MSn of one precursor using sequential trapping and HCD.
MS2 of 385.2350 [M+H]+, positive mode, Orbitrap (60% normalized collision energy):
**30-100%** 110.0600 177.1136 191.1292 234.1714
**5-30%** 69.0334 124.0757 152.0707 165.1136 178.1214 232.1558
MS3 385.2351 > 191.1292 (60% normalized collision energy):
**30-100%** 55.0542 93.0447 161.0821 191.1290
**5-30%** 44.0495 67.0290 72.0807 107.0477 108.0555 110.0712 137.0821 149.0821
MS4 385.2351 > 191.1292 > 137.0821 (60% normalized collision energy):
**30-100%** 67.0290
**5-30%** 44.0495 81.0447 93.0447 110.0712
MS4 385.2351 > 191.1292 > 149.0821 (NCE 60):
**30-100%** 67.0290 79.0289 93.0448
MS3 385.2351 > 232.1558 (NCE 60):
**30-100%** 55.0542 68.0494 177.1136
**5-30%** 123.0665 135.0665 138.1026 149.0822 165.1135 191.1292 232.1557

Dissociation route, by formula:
C20H29N6O2+ -(C10H14N2O2)-> C10H15N4+ -(C4H6)-> C6H9N4+
C20H29N6O2+ -(C10H14N2O2)-> C10H15N4+ -(C3H6)-> C7H9N4+
C20H29N6O2+ -(C8H11NO2)-> C12H18N5+
Question: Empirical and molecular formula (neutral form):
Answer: C20H28N6O2
Question: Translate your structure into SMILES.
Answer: CCC1CN2C=NC(N3CCN(C(=O)CCc4c(C)noc4C)CC3)=CC2=N1
Question: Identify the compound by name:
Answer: 3-(3,5-DIMETHYL-1,2-OXAZOL-4-YL)-1-(4-{2-ETHYL-2H,3H-IMIDAZO[1,2-C]PYRIMIDIN-7-YL}PIPERAZIN-1-YL)PROPAN-1-ONE
